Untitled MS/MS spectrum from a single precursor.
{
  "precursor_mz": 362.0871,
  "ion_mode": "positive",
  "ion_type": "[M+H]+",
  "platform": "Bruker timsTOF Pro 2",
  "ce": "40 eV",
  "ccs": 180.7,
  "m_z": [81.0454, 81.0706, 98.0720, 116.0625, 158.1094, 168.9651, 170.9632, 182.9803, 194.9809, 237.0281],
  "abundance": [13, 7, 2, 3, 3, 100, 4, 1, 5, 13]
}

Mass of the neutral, [M+H]+ basis: 362.0871 - 1.0073 = 361.0798 Da
Allowing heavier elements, C17H20BrN3O fits at +2.4 ppm (RDBE 9).
Consistent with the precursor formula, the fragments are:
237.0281 C12H14Br+, loss of C5H7N3O
194.9809 C9H8Br+, loss of C8H13N3O
168.9651 C7H6Br+, loss of C10H15N3O
81.0706 C6H9+, loss of C11H12BrN3O
81.0454 C4H5N2+, loss of C13H16BrNO
Output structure O=C(NCc1ncc[nH]1)C1(c2cccc(Br)c2)CCCCC1, formula C17H20BrN3O.
